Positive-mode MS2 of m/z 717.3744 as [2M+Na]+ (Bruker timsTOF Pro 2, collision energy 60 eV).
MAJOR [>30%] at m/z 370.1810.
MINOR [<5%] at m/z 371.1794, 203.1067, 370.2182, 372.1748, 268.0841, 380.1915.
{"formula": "C15H24F3N5O"}
